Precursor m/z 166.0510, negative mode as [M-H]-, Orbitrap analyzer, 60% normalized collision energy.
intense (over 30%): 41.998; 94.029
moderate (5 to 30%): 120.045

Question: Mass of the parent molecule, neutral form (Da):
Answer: 167.0582
Question: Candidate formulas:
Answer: C8H9NO3 (+0.2 ppm), C6H11F2NS (+1.5 ppm)
Question: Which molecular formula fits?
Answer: C8H9NO3
Question: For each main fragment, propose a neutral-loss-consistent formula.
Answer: 120.045 C7H6NO-; 94.029 C5H4NO-; 41.998 CNO-
Question: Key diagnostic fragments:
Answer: 41.998 = cyanate
Question: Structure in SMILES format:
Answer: O=C(O)CCc1ccc(=O)[nH]c1
